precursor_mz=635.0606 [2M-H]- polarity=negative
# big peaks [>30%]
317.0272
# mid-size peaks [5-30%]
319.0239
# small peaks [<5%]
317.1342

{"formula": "C11H14N2O5S2", "fragments": "317.0272 C11H13N2O5S2-", "instrument": "Bruker timsTOF Pro 2", "collision_energy": "20 eV", "ccs": "224.0"}
